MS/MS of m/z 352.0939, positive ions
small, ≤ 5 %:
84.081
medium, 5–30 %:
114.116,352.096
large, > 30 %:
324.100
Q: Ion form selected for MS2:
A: [M+H]+
Q: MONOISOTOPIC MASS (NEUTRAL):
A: 351.0864
Q: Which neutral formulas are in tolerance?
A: C13H16F3N3O3S (+0.5 ppm), C11H23Cl2NO7 (+4.2 ppm), C10H15ClF5N5O (-5.4 ppm); 102 CHNOPSFCl formulas within 10 ppm
Q: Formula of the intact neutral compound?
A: C13H16F3N3O3S
Q: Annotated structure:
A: CC(C)C1C(=O)NCCN1S(=O)(=O)c1ccc(C(F)(F)F)nc1
Q: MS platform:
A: Bruker timsTOF Pro 2
Q: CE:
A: 20 eV
Q: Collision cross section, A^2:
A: 171.9
